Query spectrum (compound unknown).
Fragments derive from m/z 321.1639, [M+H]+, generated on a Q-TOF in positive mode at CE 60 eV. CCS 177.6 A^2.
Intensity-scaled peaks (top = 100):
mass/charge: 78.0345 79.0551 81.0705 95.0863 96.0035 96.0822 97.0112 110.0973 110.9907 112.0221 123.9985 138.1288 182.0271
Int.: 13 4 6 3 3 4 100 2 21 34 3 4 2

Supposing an [M+H]+ ion, M works out to 321.1639 - 1.0073 = 320.1566 Da.
Candidates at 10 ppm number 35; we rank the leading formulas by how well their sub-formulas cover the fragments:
C10H21FN8OS +7.2 ppm, 98%
C14H25FN2O3S -1.2 ppm, 97%
C17H24N2O2S +2.4 ppm, 97%
Rather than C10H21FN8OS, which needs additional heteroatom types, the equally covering C17H24N2O2S is selected (+2.4 ppm, RDBE 7).
Assign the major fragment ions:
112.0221 C5H6NS+, loss of C12H19NO2
110.9907 C5H3OS+, loss of C12H22N2O
97.0112 C5H5S+, loss of C12H20N2O2
96.0822 C6H10N+, loss of C11H15NO2S
81.0705 C6H9+, loss of C11H16N2O2S
79.0551 C6H7+, loss of C11H18N2O2S
78.0345 C5H4N+, loss of C12H21NO2S
Portions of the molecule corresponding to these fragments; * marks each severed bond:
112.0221 *NCc1ccc(*)s1
110.9907 *C(=O)c1ccc(*)s1
97.0112 *Cc1ccc(*)s1
81.0705 *C(C)C1(*)CCC1
The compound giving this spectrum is N-[(5-{9-methyl-6-azaspiro[3.5]nonane-6-carbonyl}thiophen-2-yl)methyl]acetamide, C17H24N2O2S, SMILES CC(=O)NCc1ccc(C(=O)N2CCC(C)C3(CCC3)C2)s1.
Stereochemistry: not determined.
